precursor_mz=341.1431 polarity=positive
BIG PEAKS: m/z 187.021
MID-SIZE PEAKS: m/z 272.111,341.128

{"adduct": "[M+H]+", "formula": "C18H20N4OS", "fragments": "272.111 C16H18NOS+; 187.021 C11H7OS+", "groups": "amide; benzene ring; thiophene", "smiles": "CC(C)C(Cn1nccn1)NC(=O)c1ccc(-c2ccsc2)cc1", "instrument": "Orbitrap ID-X", "collision_energy": "30% (normalized)"}
